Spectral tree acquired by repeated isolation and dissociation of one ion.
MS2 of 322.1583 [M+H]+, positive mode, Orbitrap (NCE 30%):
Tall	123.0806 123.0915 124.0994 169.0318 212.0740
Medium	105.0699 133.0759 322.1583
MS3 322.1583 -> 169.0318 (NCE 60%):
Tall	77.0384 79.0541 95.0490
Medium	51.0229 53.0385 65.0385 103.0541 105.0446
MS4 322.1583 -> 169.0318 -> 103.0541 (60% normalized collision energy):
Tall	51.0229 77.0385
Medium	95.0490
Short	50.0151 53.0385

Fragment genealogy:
C16H24N3O2S+ -(C8H15N3)-> C8H9O2S+ -(H2O2S)-> C8H7+
Q: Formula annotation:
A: C16H23N3O2S
Q: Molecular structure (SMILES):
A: Cc1ccc(C)c(S(=O)(=O)N(C)Cc2c(C)nn(C)c2C)c1
